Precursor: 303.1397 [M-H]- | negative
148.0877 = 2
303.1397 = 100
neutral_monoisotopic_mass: 304.1470
Which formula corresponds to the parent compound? C14H20N6S
Formula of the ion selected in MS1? C14H19N6S-
SMILES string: CC(C)Cc1cc(-c2nn3c(C(C)(C)C)nnc3s2)n[nH]1
Instrument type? Orbitrap ID-X
Which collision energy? NCE 20
